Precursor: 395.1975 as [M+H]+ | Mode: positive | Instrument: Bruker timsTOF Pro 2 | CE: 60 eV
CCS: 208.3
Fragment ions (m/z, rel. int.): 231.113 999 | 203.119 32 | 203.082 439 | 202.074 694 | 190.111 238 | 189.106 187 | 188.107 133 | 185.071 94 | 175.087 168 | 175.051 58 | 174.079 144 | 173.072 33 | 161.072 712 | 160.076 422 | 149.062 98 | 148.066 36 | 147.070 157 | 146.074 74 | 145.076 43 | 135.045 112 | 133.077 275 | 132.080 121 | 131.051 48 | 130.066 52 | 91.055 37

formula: C23H26N2O4
groups: amide, lactam, benzene ring
name: 2-[(2,2-dimethyl-2,3-dihydro-1-benzofuran-7-yl)oxy]-N-(1-ethyl-2-oxo-1,2,3,4-tetrahydroquinolin-6-yl)acetamide
smiles: CCN1C(=O)CCc2cc(NC(=O)COc3cccc4c3OC(C)(C)C4)ccc21
